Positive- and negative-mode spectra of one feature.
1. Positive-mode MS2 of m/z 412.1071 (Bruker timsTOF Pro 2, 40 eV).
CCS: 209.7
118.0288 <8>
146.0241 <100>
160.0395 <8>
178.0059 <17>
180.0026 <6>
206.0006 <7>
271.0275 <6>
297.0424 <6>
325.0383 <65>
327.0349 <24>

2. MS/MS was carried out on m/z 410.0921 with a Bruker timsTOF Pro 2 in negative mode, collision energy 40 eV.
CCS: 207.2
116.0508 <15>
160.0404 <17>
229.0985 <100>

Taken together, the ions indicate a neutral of 411.0998 from 412.1071 as [M+H]+, 411.0994 from 410.0921 as [M-H]-.
1. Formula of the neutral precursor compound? C21H18ClN3O4
2. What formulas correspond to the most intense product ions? from the [M-H]- precursor, 160.0404 C9H6NO2-; 116.0508 C8H6N-
3. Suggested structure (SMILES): C1COCCN1C(=O)c1cccc(NC(=O)c2cc(-c3cccc(Cl)c3)no2)c1
